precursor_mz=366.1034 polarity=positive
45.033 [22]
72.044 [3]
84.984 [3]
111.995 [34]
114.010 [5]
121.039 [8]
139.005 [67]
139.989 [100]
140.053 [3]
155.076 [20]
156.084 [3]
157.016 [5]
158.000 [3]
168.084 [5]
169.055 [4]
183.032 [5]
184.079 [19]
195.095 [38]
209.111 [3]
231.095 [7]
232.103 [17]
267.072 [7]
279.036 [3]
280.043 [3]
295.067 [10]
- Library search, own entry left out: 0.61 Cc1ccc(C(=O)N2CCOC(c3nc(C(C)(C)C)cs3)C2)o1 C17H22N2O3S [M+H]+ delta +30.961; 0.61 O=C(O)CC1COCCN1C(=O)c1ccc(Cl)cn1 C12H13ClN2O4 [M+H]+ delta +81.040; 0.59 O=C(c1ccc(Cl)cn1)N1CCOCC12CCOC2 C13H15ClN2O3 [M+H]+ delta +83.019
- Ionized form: [M+H]+
- What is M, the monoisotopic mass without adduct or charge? 365.0965
- Formula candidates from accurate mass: C9H15F4N5O6 (+0.8 ppm), C15H16FN5O3S (+0.9 ppm), C17H20ClN3O2S (-1.0 ppm); 56 CHNOPSFCl formulas within 5 ppm
- Which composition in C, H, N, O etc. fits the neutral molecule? C17H20ClN3O2S
- SMILES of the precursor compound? CC(C)(C)c1csc(C2CN(C(=O)c3ccncc3Cl)CCO2)n1
- Which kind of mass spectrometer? Orbitrap ID-X
- CE: NCE 60
